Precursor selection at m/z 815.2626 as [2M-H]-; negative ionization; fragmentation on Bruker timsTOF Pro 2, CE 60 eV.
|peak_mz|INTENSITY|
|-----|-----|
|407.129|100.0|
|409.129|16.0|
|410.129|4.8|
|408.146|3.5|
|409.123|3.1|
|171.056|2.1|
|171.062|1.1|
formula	C22H21ClN4O2
precursor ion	C44H41Cl2N8O4-
smiles	O=C(NC1CCCN(c2ccccc2Cl)C1)c1ccc(-c2ccncc2)[nH]c1=O
